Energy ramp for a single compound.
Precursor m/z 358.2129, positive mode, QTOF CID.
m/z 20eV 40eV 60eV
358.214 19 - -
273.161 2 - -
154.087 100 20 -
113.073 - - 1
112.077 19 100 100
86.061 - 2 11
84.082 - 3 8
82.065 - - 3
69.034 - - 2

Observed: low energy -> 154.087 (C8H12NO2+) base peak; high energy -> 112.077 (C6H10NO+) base peak.
ADDUCT	[M+H]+
FORMULA	C20H27N3O3
NAME	1-[3-(2-oxopyrrolidin-1-yl)butanoyl]-N-phenylpiperidine-4-carboxamide
SMILES	CC(CC(=O)N1CCC(C(=O)Nc2ccccc2)CC1)N1CCCC1=O
